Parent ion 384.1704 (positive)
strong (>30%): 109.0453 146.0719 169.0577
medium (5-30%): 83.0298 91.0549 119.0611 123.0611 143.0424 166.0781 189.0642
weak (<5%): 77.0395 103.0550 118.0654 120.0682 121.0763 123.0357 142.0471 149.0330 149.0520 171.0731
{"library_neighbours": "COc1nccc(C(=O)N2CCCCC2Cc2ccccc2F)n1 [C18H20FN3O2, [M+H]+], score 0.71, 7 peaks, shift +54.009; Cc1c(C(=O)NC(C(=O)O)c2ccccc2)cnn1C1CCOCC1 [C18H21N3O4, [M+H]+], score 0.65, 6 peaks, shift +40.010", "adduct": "[M+H]+", "neutral_mass": "383.1621", "formula": "C19H21F4N3O", "smiles": "CC(C)(CNC(=O)C1CCc2[nH]nc(C(F)(F)F)c2C1)c1cccc(F)c1", "instrument": "Bruker timsTOF Pro 2", "collision_energy": "60 eV", "ccs": "180.6"}
